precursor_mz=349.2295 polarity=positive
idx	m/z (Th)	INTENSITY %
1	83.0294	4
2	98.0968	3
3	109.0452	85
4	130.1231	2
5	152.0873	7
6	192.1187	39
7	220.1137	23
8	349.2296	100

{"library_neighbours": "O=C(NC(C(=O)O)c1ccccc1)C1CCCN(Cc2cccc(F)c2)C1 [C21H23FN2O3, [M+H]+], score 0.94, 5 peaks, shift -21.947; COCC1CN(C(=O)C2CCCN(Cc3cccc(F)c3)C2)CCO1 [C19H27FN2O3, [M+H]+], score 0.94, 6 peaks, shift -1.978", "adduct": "[M+H]+", "candidate_formulas": "C20H29FN2O2 (+2.6 ppm), C13H26F2N8O (+7.1 ppm), C15H27F3N6 (-7.8 ppm); 22 CHNOPSFCl formulas within 10 ppm", "formula": "C20H29FN2O2", "smiles": "c1ccc(CN2CCCC(C(=O)N3CCCC(OC)CC3)C2)cc1F", "instrument": "Bruker timsTOF Pro 2", "collision_energy": "stepped 20/40/60 eV", "ccs": "179.8"}
